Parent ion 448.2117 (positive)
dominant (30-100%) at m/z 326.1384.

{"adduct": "[M+H]+", "candidate_formulas": "C27H29NO5 (-0.3 ppm), C23H25F4N5 (-0.4 ppm), C17H27F2N7O5 (+0.6 ppm), C15H29F4N7O2S (+1.0 ppm); 73 CHNOPSFCl formulas within 5 ppm", "formula": "C27H29NO5", "smiles": "CCOc1ccc(C2C(C(=O)OC)=C(C)NC3=C2C(=O)CC(c2ccc(OC)cc2)C3)cc1", "instrument": "Orbitrap ID-X", "collision_energy": "NCE 20%"}
